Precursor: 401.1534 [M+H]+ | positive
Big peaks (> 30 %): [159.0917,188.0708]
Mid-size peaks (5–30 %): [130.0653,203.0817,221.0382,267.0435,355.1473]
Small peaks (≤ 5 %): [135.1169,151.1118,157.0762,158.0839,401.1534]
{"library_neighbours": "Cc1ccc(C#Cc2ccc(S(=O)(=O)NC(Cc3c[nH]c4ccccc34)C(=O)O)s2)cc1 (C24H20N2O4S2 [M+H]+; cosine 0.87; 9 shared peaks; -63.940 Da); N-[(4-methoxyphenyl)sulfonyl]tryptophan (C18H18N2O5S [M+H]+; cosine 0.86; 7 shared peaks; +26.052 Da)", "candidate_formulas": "C12H26FN6O4PS (+0.8 ppm), C21H24N2O4S (+1.1 ppm), C12H24N4O11 (+4.9 ppm); 74 CHNOPSFCl formulas within 5 ppm", "formula": "C21H24N2O4S", "diagnostic_ions": "159.0917 = tryptophan immonium, 130.0653 = indolylmethyl (quinolinium)", "class": "Benzene and substituted derivatives / Benzenesulfonamides", "smiles": "Cc1cc(C)c(C)c(S(=O)(=O)NC(Cc2c[nH]c3ccccc23)C(=O)O)c1C", "instrument": "Orbitrap ID-X", "collision_energy": "NCE 15"}
